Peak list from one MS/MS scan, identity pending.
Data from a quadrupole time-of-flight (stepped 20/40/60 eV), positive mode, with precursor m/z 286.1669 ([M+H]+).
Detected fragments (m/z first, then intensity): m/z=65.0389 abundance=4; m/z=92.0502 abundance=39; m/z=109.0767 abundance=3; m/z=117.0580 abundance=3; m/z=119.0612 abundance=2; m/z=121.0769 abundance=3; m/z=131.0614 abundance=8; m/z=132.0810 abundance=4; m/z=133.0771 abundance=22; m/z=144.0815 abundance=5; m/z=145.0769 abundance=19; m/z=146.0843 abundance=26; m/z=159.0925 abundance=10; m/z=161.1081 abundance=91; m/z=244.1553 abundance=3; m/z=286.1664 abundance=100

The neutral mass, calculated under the [M+H]+ assumption, is 286.1669 - 1.0073 = 285.1596 Da.
Filtering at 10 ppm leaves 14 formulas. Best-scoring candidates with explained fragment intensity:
C12H20FN5O2 -1.7 ppm, 81%
C15H19N5O +2.3 ppm, 99%
C13H24N3O2P -3.5 ppm, 81%
C12H23N5OS -9.5 ppm, 81%
Result: C15H19N5O explains the most MS/MS signal at +2.3 ppm, RDBE 9.
Observed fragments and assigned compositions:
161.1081 C10H13N2+, loss of C5H7N3O
159.0925 C10H11N2+, loss of C5H9N3O
146.0843 C9H10N2+, loss of C6H10N3O
145.0769 C9H9N2+, loss of C6H11N3O
133.0771 C8H9N2+, loss of C7H11N3O
131.0614 C8H7N2+, loss of C7H13N3O
92.0502 C6H6N+, loss of C9H14N4O
Rough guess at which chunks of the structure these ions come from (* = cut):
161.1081 *C1CCN(c2cc(C)ccn2)C1
159.0925 *C1CCN(c2cc(C)ccn2)C1
146.0843 *c1ccnc(N2CCC(*)C2)c1
145.0769 *c1ccnc(N2CCC(*)C2)c1
Record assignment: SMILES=CC(=O)Nc1ccn(C2CCN(c3cc(C)ccn3)C2)n1; formula=C15H19N5O
